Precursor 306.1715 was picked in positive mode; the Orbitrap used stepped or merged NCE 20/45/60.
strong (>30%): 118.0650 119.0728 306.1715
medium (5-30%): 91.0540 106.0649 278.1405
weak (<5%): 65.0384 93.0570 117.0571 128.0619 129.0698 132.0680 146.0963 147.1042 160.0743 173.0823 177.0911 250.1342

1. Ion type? [M+H]+
2. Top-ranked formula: C18H19N5
3. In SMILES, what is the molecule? c1cc(NCc2ccc(C3CCC3)nc2)cc(-c2ncn[nH]2)c1
